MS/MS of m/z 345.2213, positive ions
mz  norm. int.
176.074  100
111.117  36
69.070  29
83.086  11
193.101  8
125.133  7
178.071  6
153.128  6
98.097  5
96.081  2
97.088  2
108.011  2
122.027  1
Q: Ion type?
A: [M+H]+
Q: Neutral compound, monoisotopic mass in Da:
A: 344.2134
Q: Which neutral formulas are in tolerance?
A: C17H32N2O3S (+1.9 ppm), C9H29ClN10O2 (-6.8 ppm), C18H33O4P (+6.9 ppm); 26 CHNOPSFCl formulas within 10 ppm
Q: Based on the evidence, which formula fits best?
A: C17H32N2O3S
Q: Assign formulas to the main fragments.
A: 176.074 C7H14NO2S+; 153.128 C10H17O+; 125.133 C9H17+; 111.117 C8H15+; 98.097 C6H12N+; 83.086 C6H11+; 69.070 C5H9+
Q: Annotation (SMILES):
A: C1CC(CNC(=O)CC2CCCCC2(C)C)CCN1S(C)(=O)=O
Q: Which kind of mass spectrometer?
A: Bruker timsTOF Pro 2
Q: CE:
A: 40 eV
Q: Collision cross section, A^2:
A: 183.5
